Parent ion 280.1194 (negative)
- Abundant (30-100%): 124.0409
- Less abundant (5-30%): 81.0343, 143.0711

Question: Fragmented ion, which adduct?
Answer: [M-H]-
Question: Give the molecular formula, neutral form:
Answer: C14H19NO5
Question: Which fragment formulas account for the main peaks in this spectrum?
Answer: 143.0711 C7H11O3-; 124.0409 C6H6NO2-; 81.0343 C5H5O-
Question: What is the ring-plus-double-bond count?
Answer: 6
Question: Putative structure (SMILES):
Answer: Cc1ccc(C(=O)NCC(C(=O)O)C2CCOCC2)o1
Question: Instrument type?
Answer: Bruker timsTOF Pro 2
Question: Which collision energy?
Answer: 40 eV
Question: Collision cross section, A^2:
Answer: 171.6
